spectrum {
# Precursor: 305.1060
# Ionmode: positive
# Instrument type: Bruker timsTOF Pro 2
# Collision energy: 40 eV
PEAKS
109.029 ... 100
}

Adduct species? [M+H]+. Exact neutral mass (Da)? 304.0979. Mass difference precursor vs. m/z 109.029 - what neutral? C10H13ClN2. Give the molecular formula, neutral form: C16H17ClN2O2. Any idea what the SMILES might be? Cc1ccoc1C(=O)N1CCN(c2cccc(Cl)c2)CC1. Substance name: 1-(3-chlorophenyl)-4-(3-methylfuran-2-carbonyl)piperazine.
